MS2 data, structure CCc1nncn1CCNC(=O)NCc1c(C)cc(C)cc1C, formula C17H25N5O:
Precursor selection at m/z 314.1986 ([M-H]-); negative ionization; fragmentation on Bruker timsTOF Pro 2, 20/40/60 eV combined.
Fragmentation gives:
strong (>30%): 96.0566 81.0331
medium (5-30%): 82.0284
weak (<5%): 191.1180
Collision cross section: 185.2
